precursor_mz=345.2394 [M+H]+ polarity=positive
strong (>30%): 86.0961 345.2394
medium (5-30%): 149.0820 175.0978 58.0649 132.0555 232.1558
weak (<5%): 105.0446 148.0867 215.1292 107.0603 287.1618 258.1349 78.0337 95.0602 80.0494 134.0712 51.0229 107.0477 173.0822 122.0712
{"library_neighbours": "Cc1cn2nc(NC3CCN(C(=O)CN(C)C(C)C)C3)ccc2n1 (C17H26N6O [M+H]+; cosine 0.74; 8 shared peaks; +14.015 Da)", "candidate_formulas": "C18H36N2S2 (+0.4 ppm), C18H28N6O (-1.0 ppm), C20H37ClS (+4.9 ppm), C17H32F4O2 (-5.0 ppm); 10 CHNOPSFCl formulas within 5 ppm", "formula": "C18H28N6O", "fragments": "175.0978 C9H11N4+; 149.0820 C7H9N4+; 132.0555 C7H6N3+; 86.0961 C5H12N+; 58.0649 C3H8N+", "smiles": "CCN(CC)CC(=O)NCC1CC(Nc2ncnc3cc(C)[nH]c23)C1", "instrument": "Orbitrap ID-X, MSn scans merged into one pseudo-MS2", "collision_energy": "NCE 20/40/45/60 merged"}
